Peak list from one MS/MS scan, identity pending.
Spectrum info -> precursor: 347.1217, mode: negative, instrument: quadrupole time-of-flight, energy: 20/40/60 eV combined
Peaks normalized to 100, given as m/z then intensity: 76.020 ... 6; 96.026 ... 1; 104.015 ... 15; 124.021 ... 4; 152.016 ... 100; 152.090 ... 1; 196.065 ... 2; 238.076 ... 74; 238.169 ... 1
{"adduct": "[M-H]-", "formula": "C18H18F2N2O3", "name": "N-{3-fluoro-4-[(3-fluorophenyl)methoxy]phenyl}-2-(N-methylacetamido)acetamide", "smiles": "CC(=O)N(C)CC(=O)Nc1ccc(OCc2cccc(F)c2)c(F)c1"}
